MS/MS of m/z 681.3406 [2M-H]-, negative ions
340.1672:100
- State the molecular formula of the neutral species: C19H23N3O3
- Instrument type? Bruker timsTOF Pro 2
- Collision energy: 20 eV
- CCS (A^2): 267.9
